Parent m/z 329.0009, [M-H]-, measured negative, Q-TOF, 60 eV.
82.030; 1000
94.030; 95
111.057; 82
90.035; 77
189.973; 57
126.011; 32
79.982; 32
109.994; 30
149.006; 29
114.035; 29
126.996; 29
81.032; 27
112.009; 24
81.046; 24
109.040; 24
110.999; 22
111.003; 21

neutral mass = 330.0077
candidate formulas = C12H11ClN2O5S (+1.4 ppm), C12H12FN2O2PS2 (+6.0 ppm), C10H10ClF3N2O3S (+8.8 ppm); 113 CHNOPSFCl formulas within 10 ppm
formula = C12H11ClN2O5S
fragments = 189.973 C6H5ClNO2S-; 111.057 C5H7N2O-; 94.030 C5H4NO-; 82.030 C4H4NO-; 79.982 H2NO2S-
groups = carboxylic acid, sulfonamide, benzene ring, aryl chloride
smiles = Cc1cc(CNS(=O)(=O)c2cc(Cl)cc(C(=O)O)c2)no1
name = 3-chloro-5-{[(5-methyl-1,2-oxazol-3-yl)methyl]sulfamoyl}benzoic acid
